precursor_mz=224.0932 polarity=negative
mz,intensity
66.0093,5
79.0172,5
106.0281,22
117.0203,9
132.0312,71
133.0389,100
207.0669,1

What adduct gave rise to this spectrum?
[M-H]-
What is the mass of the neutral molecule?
225.1014
Formula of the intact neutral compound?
C12H11N5
Determine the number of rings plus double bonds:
10
Putative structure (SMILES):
c1ccc(CNc2ncnc3nc[nH]c23)cc1
What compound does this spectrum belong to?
6-Benzylaminopurine
Instrument:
Orbitrap ID-X
Energy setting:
NCE 60
